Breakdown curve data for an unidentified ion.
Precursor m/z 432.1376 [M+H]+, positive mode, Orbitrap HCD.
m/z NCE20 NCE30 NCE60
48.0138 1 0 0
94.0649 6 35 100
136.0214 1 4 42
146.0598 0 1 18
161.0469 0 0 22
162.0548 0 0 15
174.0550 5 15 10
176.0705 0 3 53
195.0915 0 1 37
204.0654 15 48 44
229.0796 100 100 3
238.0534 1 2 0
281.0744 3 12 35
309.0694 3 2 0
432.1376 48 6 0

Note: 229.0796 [C13H13N2S+] is the top peak at low CE, replaced by 94.0649 [C6H8N+] once the energy is high.
Which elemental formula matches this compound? C24H21N3O3S. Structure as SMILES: COc1ccccc1NC(=O)CC1SC(=Nc2ccccc2)N(c2ccccc2)C1=O.
